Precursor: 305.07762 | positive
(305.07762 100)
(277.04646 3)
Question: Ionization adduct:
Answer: [M+H]+
Question: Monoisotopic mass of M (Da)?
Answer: 304.0704
Question: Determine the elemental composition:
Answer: C15H16N2OS2
Question: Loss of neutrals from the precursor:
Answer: C2H4 (ethylene) to 277.04646
Question: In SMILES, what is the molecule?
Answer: CCSc1nc(=S)n(-c2ccccc2)c(C)c1C(C)=O
Question: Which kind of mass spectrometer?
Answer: Orbitrap ID-X
Question: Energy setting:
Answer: NCE 20%
